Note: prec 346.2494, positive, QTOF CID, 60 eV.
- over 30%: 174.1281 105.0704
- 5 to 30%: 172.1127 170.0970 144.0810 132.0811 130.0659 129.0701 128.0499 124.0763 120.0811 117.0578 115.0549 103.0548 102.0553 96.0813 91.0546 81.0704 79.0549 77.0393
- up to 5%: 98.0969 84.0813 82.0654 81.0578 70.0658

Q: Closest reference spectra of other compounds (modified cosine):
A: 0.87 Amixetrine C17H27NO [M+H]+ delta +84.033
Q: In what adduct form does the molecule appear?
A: [M+H]+
Q: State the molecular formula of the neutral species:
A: C20H31N3O2
Q: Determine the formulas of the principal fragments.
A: 174.1281 C12H16N+, 172.1127 C12H14N+, 132.0811 C9H10N+, 130.0659 C9H8N+, 117.0578 C8H7N+, 105.0704 C8H9+, 96.0813 C6H10N+, 91.0546 C7H7+
Q: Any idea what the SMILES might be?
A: COCC1CCCN(C(=O)NC(CN2CCCC2)c2ccccc2)C1
Q: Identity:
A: 3-(methoxymethyl)-N-[1-phenyl-2-(pyrrolidin-1-yl)ethyl]piperidine-1-carboxamide
